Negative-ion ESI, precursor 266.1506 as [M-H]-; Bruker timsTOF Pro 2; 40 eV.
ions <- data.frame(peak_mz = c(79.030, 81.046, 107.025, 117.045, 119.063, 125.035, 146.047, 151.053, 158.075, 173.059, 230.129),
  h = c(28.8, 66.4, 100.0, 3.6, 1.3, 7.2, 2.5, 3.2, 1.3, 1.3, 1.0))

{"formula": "C13H21N3O3", "smiles": "C1(C)(C)CN(C(=O)Cc2ccn[nH]2)CC(COC)O1"}
